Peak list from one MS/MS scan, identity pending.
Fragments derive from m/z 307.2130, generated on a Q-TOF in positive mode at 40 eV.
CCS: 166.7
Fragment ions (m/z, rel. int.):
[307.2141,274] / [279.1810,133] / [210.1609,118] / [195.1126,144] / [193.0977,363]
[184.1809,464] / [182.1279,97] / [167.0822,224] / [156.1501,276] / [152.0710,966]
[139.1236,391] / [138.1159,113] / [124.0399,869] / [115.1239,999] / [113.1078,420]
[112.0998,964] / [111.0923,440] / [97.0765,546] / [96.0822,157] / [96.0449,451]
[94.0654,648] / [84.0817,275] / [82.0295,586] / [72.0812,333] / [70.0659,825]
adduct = [M+H]+
formula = C16H26N4O2
groups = amide; tertiary amine; piperazine; pyrrolidine
smiles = N1(C(=O)Cc2cc(C)no2)CCC(N2CCN(CC)CC2)C1
name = 1-[3-(4-ethylpiperazin-1-yl)pyrrolidin-1-yl]-2-(3-methyl-1,2-oxazol-5-yl)ethan-1-one
